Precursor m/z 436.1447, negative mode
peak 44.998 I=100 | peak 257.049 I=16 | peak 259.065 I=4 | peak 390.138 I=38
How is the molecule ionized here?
[M+HCOO]-
Monoisotopic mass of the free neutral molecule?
391.1467
Candidate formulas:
C21H21N5OS (-0.5 ppm), C20H23ClFN3O2 (+0.5 ppm), C16H24F2N3O4P (-1.9 ppm), C11H22N9O5P (-4.2 ppm); 55 CHNOPSFCl formulas within 5 ppm
What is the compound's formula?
C21H21N5OS
NEUTRAL_LOSSES:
CH2O2 (formic acid from the adduct) to 390.138
What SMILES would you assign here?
O=C(CSc1nnc2n1CCN2c1ccccc1)N1CCCc2ccccc21
Which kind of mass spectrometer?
Orbitrap ID-X
Which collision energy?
NCE 15%
